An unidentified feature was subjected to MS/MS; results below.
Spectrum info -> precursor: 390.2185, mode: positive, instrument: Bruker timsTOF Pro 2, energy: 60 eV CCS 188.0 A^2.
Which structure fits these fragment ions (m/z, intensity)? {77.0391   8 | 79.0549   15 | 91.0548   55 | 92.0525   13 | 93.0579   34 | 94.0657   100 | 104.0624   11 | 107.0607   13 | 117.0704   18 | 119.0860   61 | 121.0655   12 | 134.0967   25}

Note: [M+H]+ assumed; M = 390.2185 - 1.0073 = 389.2112 Da.
Formula: C24H27N3O2, +2.3 ppm, RDBE 13 (one of 62 candidates at 10 ppm).
Breaking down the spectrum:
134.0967 C9H12N+, loss of C15H16N2O2
121.0655 C8H9O+, loss of C16H19N3O
119.0860 C9H11+, loss of C15H17N3O2
117.0704 C9H9+, loss of C15H19N3O2
107.0607 C6H7N2+, loss of C18H21NO2
94.0657 C6H8N+, loss of C18H20N2O2
93.0579 C6H7N+, loss of C18H21N2O2
91.0548 C7H7+, loss of C17H21N3O2; benzyl/tropylium
79.0549 C6H7+, loss of C18H21N3O2
Here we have 3-[(4-ethylphenyl)methyl]-1-[(3-methoxyphenyl)methyl]-3-[(pyridin-3-yl)methyl]urea, C24H27N3O2, whose SMILES is CCc1ccc(CN(Cc2cccnc2)C(=O)NCc2cccc(OC)c2)cc1.
